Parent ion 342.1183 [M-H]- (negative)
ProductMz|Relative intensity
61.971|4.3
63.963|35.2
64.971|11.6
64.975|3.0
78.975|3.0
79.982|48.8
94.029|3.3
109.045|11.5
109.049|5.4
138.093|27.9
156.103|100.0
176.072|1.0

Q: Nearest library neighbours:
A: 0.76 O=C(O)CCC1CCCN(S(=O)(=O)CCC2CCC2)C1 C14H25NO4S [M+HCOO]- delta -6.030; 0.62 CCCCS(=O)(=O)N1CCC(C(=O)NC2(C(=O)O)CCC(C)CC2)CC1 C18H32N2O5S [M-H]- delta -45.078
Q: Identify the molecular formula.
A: C16H22FNO4S
Q: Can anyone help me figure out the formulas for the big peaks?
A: 156.103 C8H14NO2-; 138.093 C8H12NO-; 109.045 C7H6F-; 94.029 C5H4NO-; 79.982 H2NO2S-; 64.971 HO2S-; 63.963 O2S-; 61.971 NOS-
Q: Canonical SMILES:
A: Cc1cc(F)ccc1CS(=O)(=O)NC1CCCCC1CC(=O)O
Q: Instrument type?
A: Bruker timsTOF Pro 2
Q: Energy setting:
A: 60 eV
Q: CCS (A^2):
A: 176.2
